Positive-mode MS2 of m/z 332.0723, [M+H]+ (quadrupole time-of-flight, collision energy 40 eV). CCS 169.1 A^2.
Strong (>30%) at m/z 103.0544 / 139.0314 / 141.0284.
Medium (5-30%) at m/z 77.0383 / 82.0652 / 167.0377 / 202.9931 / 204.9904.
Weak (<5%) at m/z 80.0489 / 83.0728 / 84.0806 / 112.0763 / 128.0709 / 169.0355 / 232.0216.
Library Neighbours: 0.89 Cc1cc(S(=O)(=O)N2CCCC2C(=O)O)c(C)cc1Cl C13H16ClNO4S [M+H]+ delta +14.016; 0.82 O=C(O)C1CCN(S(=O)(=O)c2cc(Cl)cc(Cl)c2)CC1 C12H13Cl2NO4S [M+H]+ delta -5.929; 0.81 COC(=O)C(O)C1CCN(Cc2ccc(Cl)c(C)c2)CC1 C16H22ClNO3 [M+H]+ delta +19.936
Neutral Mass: 331.0645
Formula: C14H18ClNO4S
Rdbe: 6
Smiles: Cc1cc(S(=O)(=O)N2CCC(C(=O)O)CC2)c(C)cc1Cl
